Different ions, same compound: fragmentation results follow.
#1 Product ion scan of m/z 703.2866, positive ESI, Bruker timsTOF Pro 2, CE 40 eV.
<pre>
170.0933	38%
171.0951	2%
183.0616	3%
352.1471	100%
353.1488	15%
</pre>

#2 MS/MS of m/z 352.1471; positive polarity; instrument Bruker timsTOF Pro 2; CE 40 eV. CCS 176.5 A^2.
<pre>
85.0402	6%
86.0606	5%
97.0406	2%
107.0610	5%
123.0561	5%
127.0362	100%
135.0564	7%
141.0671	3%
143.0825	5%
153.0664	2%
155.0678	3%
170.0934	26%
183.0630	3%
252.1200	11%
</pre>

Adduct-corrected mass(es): 351.1397 from 703.2866 as [2M+H]+, 351.1398 from 352.1471 as [M+H]+.
1. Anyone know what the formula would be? C17H19F2N3O3
2. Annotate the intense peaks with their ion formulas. from the [M+H]+ precursor, 252.1200 C14H16F2NO+; 143.0825 C6H11N2O2+; 127.0362 C7H5F2+; 86.0606 C4H8NO+; 85.0402 C3H5N2O+
3. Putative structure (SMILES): c1(F)ccc(F)cc1CCCC(=O)NC1COCC1Oc1cn[nH]c1
